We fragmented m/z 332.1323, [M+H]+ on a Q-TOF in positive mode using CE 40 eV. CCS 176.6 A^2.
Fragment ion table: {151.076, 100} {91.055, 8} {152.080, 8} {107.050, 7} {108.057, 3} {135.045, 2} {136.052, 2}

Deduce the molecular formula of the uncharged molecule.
C18H21NO3S
Enter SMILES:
COc1ccc(CNC(=O)CSCc2ccccc2)cc1OC
